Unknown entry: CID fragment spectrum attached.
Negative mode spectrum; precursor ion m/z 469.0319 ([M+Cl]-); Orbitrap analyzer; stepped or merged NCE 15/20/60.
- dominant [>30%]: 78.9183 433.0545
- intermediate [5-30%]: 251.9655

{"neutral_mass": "434.0630", "precursor_ion": "C23H19BrClN2O2-", "fragments": "433.0545 C23H18BrN2O2-, 251.9655 C10H7BrNO2-, 78.9183 Br-", "neutral_losses": "ClH (hydrogen chloride) to 433.0545", "diagnostic_ions": "78.9183 = bromide", "formula": "C23H19BrN2O2", "rdbe": "15", "groups": "amide, lactam, benzene ring, aryl bromide", "smiles": "c1cccc(Br)c1NC(=O)C1CC(=O)N(c2ccc3c4c(cccc24)CC3)C1"}
